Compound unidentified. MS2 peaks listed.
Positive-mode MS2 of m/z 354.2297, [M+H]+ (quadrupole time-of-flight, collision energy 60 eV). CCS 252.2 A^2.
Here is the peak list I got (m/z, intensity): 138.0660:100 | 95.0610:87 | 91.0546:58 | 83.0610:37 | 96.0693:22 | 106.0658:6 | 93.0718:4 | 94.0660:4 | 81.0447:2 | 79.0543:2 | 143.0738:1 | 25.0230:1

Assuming [M+H]+, what neutral mass results? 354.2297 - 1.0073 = 353.2224 Da.
The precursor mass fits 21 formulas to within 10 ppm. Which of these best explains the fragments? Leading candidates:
C17H28FN5O2 -0.8 ppm, 100%
C18H32N3O2P -2.2 ppm, 100%
C20H27N5O +2.4 ppm, 100%
C17H31N5OS -7.1 ppm, 100%
Result: C20H27N5O (+2.4 ppm, RDBE 10). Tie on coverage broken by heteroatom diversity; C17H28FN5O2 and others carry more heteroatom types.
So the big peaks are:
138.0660 C6H8N3O+, loss of C14H20N2
96.0693 C5H8N2+, loss of C15H20N3O
95.0610 C5H7N2+, loss of C15H21N3O
91.0546 C7H7+, loss of C13H21N5O; benzyl/tropylium
83.0610 C4H7N2+, loss of C16H21N3O
Fragments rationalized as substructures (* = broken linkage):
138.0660 *C(=O)NCc1cncn1C
96.0693 *Cc1cncn1C
95.0610 *Cc1cncn1C
91.0546 *Cc1ccccc1
Annotation: Cn1cncc1CNC(=O)N1CCC2(CCN(Cc3ccccc3)C2)C1, C20H27N5O
Remember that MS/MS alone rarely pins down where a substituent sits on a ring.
